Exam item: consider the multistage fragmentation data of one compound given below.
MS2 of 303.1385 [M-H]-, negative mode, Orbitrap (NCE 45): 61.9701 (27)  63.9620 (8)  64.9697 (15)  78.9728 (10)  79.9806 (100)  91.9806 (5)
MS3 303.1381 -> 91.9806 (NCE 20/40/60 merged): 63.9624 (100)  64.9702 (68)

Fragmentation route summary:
C13H23N2O4S- -(C12H21NO2)-> CH2NO2S-
{"formula": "C13H24N2O4S", "smiles": "COCC1(C(=O)N2CC(C)C(CS(N)(=O)=O)C2)CCC1"}
